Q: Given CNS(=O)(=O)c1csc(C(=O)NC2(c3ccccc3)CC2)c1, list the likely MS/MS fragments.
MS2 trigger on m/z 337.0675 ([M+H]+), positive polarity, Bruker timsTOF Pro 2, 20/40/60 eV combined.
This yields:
Dominant (> 30 %):
203.979 [C6H6NO3S2+]
Intermediate (5–30 %):
82.996 [C4H3S+]; 174.952 [C5H3O3S2+]
Minor (≤ 5 %):
81.988 [C4H2S+]; 115.055 [C9H7+]; 126.986; 337.068 [C15H17N2O3S2+]
CCS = 181.8
